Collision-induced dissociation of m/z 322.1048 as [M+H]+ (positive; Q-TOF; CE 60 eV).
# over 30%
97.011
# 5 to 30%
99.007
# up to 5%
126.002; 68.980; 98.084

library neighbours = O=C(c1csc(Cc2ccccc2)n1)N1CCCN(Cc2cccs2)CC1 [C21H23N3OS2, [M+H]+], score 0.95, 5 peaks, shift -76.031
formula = C15H19N3OS2
fragments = 97.011 C5H5S+
smiles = Cc1nc(C(=O)N2CCCN(Cc3cccs3)CC2)cs1
